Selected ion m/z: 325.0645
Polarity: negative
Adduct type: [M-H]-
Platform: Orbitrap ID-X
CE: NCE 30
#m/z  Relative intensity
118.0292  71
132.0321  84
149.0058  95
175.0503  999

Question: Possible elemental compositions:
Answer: C12H21Cl2N2O2P (0.0 ppm), C17H14N2O3S (-2.3 ppm), C17H11F5O (-3.8 ppm), C25H10O (-4.3 ppm), C7H15ClF4N6S (+4.4 ppm); 44 CHNOPSFCl formulas within 5 ppm
Question: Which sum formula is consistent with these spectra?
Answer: C17H14N2O3S
Question: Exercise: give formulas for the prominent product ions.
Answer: 175.0503 C9H7N2O2-; 149.0058 C8H5OS-; 132.0321 C7H4N2O-; 118.0292 C7H4NO-
Question: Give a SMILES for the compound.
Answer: OC(CNc1nc2ccccc2o1)c1ccc(-c2ccco2)s1
